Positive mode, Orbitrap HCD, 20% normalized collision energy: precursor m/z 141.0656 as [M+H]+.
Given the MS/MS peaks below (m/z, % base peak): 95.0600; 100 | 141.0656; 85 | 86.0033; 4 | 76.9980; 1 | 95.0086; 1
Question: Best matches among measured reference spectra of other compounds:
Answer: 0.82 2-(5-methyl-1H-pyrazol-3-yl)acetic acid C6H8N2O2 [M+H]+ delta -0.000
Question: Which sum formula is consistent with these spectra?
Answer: C6H8N2O2
Question: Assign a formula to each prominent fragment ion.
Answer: 95.0600 C5H7N2+
Question: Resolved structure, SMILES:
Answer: Cn1cc(CC(=O)O)cn1
